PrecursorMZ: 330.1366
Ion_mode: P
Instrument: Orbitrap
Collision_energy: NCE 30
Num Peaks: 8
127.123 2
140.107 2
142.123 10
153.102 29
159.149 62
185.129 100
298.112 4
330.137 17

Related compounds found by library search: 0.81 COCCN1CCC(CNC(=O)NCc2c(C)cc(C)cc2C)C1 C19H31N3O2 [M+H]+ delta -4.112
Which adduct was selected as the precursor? [M+H]+
Which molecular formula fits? C15H21ClFN3O2
Which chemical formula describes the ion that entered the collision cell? C15H22ClFN3O2+
Structure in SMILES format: COCCN1CCC(CNC(=O)Nc2ccc(F)c(Cl)c2)C1
